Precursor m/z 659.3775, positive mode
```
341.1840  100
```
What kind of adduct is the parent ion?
[2M+Na]+
What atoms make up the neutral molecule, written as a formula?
C18H26N2O3
Give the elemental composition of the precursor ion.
C36H52N4NaO6+
Instrument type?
Bruker timsTOF Pro 2
CE:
40 eV
CCS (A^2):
271.6
